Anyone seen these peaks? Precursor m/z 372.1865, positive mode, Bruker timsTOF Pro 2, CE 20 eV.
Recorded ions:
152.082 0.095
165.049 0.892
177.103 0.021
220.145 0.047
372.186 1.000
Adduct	[M+H]+
Candidate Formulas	C19H25N5OS (+3.3 ppm), C8H22F5N9O2 (-6.6 ppm), C20H28ClF2NO (-9.5 ppm); 57 CHNOPSFCl formulas within 10 ppm
Formula	C19H25N5OS
Precursor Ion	C19H26N5OS+
Smiles	Cc1cn2c(CN(C)C(=O)c3cc(C)n(C(C)C4CC4)n3)c(C)nc2s1
